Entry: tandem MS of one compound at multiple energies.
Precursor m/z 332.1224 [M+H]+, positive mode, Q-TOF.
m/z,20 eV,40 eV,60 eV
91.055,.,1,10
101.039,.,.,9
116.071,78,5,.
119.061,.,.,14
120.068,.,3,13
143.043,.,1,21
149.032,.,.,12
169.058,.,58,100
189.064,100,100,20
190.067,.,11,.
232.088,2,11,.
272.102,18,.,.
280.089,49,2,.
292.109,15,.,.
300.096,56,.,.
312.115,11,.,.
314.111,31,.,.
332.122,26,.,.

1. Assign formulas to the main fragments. 314.111 C14H15F3N3O2+; 312.115 C14H16F2N3O3+; 300.096 C13H13F3N3O2+; 292.109 C14H15FN3O3+; 280.089 C13H12F2N3O2+; 272.102 C12H13F3N3O+; 232.088 C12H11FN3O+; 189.064 C8H8F3N2+
2. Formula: C14H16F3N3O3
3. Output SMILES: COC(=O)C1(NC(=O)C2CCc3[nH]nc(C(F)(F)F)c3C2)CC1
